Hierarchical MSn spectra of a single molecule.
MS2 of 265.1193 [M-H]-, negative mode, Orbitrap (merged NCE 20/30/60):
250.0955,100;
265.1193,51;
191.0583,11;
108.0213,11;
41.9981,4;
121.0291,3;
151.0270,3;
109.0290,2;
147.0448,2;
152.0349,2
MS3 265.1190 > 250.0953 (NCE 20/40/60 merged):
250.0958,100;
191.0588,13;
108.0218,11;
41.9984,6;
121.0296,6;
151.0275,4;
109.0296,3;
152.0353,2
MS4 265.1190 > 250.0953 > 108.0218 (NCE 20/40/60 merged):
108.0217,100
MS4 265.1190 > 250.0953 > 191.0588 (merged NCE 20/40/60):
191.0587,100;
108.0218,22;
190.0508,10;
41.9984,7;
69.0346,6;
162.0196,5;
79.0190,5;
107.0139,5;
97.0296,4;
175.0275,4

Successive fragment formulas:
C13H17N2O4- -(CH3)-> C12H14N2O4- -(C6H10N2O2)-> C6H4O2-
C13H17N2O4- -(CH3)-> C12H14N2O4- -(C2H5NO)-> C10H9NO3-
FORMULA	C13H18N2O4
SMILES	COc1ccc(O)c(C(=O)NCC2CNCCO2)c1
